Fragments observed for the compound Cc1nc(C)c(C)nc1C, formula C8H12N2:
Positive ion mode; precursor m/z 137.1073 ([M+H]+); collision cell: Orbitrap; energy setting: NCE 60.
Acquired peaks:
  55.0539 : 100
  42.0336 : 93
  53.0383 : 44
  80.0490 : 32
  137.1068 : 23 C8H13N2+
  41.0384 : 18
  69.0694 : 11
  81.0568 : 10
  121.0755 : 10 C7H9N2+
  94.0647 : 10
  122.0833 : 9 C7H10N2+
  68.0491 : 8
  96.0804 : 7
  70.0647 : 6
  135.0913 : 5
  54.0335 : 5
